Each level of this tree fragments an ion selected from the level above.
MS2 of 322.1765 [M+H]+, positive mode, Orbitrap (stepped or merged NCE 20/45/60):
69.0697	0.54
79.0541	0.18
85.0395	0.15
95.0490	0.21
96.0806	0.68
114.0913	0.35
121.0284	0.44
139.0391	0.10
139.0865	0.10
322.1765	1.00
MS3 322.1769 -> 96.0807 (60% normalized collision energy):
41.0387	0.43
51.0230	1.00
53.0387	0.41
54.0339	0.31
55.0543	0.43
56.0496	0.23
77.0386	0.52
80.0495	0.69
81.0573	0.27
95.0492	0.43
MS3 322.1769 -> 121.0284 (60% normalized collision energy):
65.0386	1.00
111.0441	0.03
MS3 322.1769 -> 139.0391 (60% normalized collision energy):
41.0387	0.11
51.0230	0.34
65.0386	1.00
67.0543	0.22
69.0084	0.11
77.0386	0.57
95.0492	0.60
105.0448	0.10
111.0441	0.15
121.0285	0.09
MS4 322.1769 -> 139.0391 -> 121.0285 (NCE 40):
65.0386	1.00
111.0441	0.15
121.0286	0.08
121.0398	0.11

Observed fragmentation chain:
C16H24N3O4+ -(C10H14N2O4)-> C6H10N+
C16H24N3O4+ -(C9H19N3O2)-> C7H5O2+
C16H24N3O4+ -(C9H17N3O)-> C7H7O3+ -(H2O)-> C7H5O2+
1. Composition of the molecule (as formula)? C16H23N3O4
2. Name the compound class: Benzenoids > Benzene and substituted derivatives > Benzoic acids and derivatives
3. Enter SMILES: CCOC(=O)c1ccc(OC(=O)CCCCCN=C(N)N)cc1
4. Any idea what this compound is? gabexate
